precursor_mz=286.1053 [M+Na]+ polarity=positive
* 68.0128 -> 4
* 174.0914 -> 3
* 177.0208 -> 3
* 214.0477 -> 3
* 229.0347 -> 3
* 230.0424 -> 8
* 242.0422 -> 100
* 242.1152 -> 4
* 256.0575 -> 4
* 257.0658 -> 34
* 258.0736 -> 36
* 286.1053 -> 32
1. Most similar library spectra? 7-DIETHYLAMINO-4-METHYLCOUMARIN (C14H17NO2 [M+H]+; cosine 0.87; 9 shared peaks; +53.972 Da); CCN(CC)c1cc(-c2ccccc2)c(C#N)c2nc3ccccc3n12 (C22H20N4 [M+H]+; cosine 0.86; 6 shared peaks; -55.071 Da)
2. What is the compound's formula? C14H17NO4
3. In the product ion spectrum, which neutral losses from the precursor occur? C2H4 (ethylene) to 258.0736; CO2 (carbon dioxide) to 242.1152; C4H8 (butene) to 230.0424
4. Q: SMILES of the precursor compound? CC(C)(C)OC(=O)N1Cc2ccccc2C1C(=O)O
5. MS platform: Orbitrap ID-X
6. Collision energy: 45% (normalized)
